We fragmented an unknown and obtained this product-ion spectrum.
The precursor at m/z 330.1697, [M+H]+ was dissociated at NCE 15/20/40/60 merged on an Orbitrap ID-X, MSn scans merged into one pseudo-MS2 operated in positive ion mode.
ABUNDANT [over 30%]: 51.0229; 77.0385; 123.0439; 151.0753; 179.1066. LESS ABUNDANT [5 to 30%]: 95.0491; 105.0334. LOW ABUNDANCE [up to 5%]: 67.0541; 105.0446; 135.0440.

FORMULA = C19H23NO4
SMILES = C(NCc1ccc(OCC)c(OCC)c1)c1ccc2c(c1)OCO2
